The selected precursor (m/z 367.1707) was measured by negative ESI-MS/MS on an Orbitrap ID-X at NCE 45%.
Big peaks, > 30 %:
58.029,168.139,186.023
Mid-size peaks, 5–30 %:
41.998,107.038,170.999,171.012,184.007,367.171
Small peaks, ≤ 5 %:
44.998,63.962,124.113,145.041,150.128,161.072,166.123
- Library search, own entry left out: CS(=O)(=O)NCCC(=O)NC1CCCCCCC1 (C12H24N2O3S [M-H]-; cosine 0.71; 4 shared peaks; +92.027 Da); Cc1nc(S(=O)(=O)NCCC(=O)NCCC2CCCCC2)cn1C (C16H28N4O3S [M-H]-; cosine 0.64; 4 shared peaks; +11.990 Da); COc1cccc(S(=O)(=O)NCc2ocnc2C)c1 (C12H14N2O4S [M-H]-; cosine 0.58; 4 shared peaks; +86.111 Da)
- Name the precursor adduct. [M-H]-
- What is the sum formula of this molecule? C18H28N2O4S
- Product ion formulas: 186.023 C7H8NO3S-, 184.007 C7H6NO3S-, 171.012 C7H7O3S-, 170.999 C6H5NO3S-, 168.139 C10H18NO-, 107.038 C6H5NO-, 58.029 C2H4NO-, 41.998 CNO-
- Identify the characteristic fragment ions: 41.998 = cyanate
- Resolved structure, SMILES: COc1ccc(S(=O)(=O)NCCC(=O)NC2CCCCCCC2)cc1
